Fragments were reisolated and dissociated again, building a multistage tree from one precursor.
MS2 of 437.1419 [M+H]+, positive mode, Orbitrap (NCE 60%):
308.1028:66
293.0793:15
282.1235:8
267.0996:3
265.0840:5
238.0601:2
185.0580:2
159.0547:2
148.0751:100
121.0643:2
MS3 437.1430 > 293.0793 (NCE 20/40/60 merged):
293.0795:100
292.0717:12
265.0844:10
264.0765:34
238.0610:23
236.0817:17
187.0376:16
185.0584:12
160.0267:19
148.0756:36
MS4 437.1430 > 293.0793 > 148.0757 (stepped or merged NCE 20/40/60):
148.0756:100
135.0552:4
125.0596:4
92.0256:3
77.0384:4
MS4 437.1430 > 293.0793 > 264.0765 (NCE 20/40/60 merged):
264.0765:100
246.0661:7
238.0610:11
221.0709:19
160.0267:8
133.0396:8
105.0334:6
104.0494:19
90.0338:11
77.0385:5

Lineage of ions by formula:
C23H19F2N4O3+ -(C7H8F2N)-> C16H11N3O3+ -(CHO)-> C15H10N3O2+
Question: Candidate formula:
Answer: C23H18F2N4O3
Question: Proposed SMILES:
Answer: COc1ccc(-n2c(C)nc3ccc(NC(=O)Nc4cc(F)ccc4F)cc3c2=O)cc1
Question: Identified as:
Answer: 1-(2,5-Difluorophenyl)-3-(3-(4-methoxyphenyl)-2-methyl-4-oxo-3,4-dihydroquinazolin-6-yl)urea
